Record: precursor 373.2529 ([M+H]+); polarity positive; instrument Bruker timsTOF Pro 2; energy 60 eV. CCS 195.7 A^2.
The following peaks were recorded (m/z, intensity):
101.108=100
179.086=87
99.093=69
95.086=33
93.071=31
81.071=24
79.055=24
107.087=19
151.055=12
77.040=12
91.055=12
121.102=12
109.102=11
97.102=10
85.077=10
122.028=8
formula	C19H36N2O3S
smiles	S(C)(=O)(=O)N1CCCN(C(=O)CC2CCC(C(C)(C)CC)CC2)CC1
